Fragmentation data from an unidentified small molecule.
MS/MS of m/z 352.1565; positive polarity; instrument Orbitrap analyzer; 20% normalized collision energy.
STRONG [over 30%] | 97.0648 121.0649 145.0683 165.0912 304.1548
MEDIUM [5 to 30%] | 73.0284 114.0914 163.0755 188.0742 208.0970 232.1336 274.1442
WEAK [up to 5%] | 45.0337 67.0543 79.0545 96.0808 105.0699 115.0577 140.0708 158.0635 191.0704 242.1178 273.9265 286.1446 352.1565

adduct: [M+H]+
neutral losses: CH4S (methanethiol) to 304.1548
formula: C18H25NO4S
smiles: CSC1(CNC(=O)C2OCCOC2c2ccccc2)CCOCC1
